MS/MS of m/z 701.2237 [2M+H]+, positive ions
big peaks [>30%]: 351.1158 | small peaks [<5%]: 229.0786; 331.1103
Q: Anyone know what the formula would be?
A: C17H16F2N2O4
Q: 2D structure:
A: FC(F)Oc1ccccc1CNC(=O)NCc1ccc2c(c1)OCO2
Q: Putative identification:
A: 3-[(1,3-dioxaindan-5-yl)methyl]-1-{[2-(difluoromethoxy)phenyl]methyl}urea
Q: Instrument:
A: Bruker timsTOF Pro 2
Q: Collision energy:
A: 20 eV
Q: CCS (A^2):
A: 248.0
